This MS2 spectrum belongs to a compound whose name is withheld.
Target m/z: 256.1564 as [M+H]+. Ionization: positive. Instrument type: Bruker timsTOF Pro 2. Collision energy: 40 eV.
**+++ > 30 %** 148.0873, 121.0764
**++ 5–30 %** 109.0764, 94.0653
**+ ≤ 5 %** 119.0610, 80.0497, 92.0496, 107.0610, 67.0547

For [M+H]+ the neutral molecule weighs 256.1564 - 1.0073 = 255.1491.
Note: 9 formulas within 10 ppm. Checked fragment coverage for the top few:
C11H18FN5O -1.6 ppm, 100%
C14H17N5 +2.9 ppm, 100%
C13H22ClN3 -4.3 ppm, 44%
C13H21NO4 +8.1 ppm, 9%
Tied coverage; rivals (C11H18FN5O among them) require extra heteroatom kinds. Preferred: C14H17N5, +2.9 ppm, RDBE 9.
Peak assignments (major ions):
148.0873 C8H10N3+, loss of C6H8N2
121.0764 C7H9N2+, loss of C7H9N3
119.0610 C7H7N2+, loss of C7H11N3
109.0764 C6H9N2+, loss of C8H9N3
94.0653 C6H8N+, loss of C8H10N4
80.0497 C5H6N+, loss of C9H12N4
Fragment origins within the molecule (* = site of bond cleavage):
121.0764 *c1ncnc2c1CCC2
119.0610 *c1ncnc2c1CCC2
The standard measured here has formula C14H17N5 and structure C1Cc2ncnc(N3CCc4c(ncn4C)C3)c2C1.
